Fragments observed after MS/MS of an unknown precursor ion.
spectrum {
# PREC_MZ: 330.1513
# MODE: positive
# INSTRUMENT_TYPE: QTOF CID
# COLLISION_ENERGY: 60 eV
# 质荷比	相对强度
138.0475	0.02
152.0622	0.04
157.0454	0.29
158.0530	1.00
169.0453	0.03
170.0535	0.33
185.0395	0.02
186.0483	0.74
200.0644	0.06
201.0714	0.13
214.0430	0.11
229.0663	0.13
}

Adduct [M+H]+ -> M = 330.1513 - 1.0073 = 329.1440 Da
42 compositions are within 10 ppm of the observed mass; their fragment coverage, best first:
C19H20FNO3 +4.0 ppm, 99%
C9H24N5O6P -7.3 ppm, 89%
C9H24FN7OS2 -8.4 ppm, 89%
C12H17F2N7O2 +8.6 ppm, 89%
Peak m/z 229.0663 is consistent with C14H10FO2+, a subformula of C19H20FNO3 but not of C9H24N5O6P.
Taking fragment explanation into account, C19H20FNO3 ranks highest (+4.0 ppm; RDBE 10).
How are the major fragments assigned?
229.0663 C14H10FO2+, loss of C5H11NO
214.0430 C13H7FO2+, loss of C6H14NO
201.0714 C13H10FO+, loss of C6H11NO2
186.0483 C12H7FO+, loss of C7H14NO2
170.0535 C12H7F+, loss of C7H14NO3
158.0530 C11H7F+, loss of C8H14NO3
157.0454 C11H6F+, loss of C8H15NO3
Cleaved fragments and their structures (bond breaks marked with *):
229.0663 *C(=O)c1ccc(-c2ccc(OC)cc2)cc1F
214.0430 *Oc1ccc(-c2ccc(C(*)=O)c(F)c2)cc1
201.0714 *c1ccc(-c2ccc(OC)cc2)cc1F
186.0483 *Oc1ccc(-c2ccc(*)c(F)c2)cc1
Hit: 3-fluoro-N-{[1-(hydroxymethyl)cyclopropyl]methyl}-4'-methoxy-[1,1'-biphenyl]-4-carboxamide, C19H20FNO3, O(C)c1ccc(-c2ccc(C(=O)NCC3(CO)CC3)c(F)c2)cc1
